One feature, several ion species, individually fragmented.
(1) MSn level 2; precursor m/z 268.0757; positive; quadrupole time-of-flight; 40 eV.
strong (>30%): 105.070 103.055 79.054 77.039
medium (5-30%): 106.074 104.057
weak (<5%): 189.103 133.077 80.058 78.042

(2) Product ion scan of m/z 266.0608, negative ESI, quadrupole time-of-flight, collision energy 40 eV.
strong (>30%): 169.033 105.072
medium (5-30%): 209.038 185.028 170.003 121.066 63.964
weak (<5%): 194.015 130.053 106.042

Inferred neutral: 267.0684 from 268.0757 as [M+H]+; 267.0681 from 266.0608 as [M-H]-
- What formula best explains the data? C11H13N3O3S
- Product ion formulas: from the [M+H]+ precursor, 105.070 C8H9+, 103.055 C8H7+, 79.054 C6H7+, 77.039 C6H5+
- Best-matching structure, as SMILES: CCc1cccc(S(=O)(=O)Nc2nonc2C)c1
